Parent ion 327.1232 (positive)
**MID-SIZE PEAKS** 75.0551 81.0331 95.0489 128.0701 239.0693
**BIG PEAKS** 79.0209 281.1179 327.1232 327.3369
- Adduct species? [M+H-H2O]+
- So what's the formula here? C19H20O6
- What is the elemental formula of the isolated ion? C19H19O5+
- Fragment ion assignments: 281.1179 C18H17O3+; 95.0489 C6H7O+; 81.0331 C5H5O+
- Which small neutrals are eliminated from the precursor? CH2O2 (formic acid (or H2O + CO)) to 281.1179
- How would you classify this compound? Lactones / Gamma butyrolactones
- Elucidated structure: C1(O)C2OC(=O)C3=C2C(CCC3)C2(CC(c3ccoc3)OC2=O)C1C
- Chemical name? Teucrin A
- Literature-reported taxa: Teucrium chamaedrys, Teucrium divaricatum and others
- Which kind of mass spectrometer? Orbitrap ID-X
- Which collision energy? merged NCE 20/45/60
